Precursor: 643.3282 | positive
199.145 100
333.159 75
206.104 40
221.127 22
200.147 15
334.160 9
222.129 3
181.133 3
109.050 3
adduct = [2M+Na]+
formula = C16H23FN2O3
precursor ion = C32H46F2N4NaO6+
groups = amide, methoxy, tertiary amine, benzene ring, pyrrolidine, aryl fluoride
smiles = N(C)(CC1CC(OC)CN1C)C(=O)COc1cccc(F)c1
instrument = Bruker timsTOF Pro 2
collision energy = 60 eV
ccs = 224.7
